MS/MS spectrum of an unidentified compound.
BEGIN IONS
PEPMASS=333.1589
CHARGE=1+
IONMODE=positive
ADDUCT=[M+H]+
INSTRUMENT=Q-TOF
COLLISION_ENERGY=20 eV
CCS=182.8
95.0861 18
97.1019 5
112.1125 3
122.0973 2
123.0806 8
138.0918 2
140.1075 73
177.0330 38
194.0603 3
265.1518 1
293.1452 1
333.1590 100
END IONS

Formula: C16H20F4N2O
Smiles: C1CC(CNCc2ccc(F)c(C(F)(F)F)c2)CCC1C(N)=O
